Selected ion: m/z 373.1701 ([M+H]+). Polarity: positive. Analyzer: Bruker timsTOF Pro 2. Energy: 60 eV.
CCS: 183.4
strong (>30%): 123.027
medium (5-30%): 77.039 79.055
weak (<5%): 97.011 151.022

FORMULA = C19H24N4O2S
SMILES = CCOc1ccnc(N2CCCN(C(=O)c3sccc3C3CC3)CC2)n1
